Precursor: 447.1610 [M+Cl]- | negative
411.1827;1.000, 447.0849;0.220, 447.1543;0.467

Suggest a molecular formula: C24H29ClN2O2. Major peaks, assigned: 411.1827 C24H28ClN2O2-. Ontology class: Organoheterocyclic compounds > Indoles and derivatives > Indoles. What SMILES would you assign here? CC(C)(Cc1c[nH]c2ccc(Cl)cc12)NCCOc1ccccc1OCC1CC1. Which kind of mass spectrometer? Orbitrap ID-X. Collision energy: 15% (normalized).
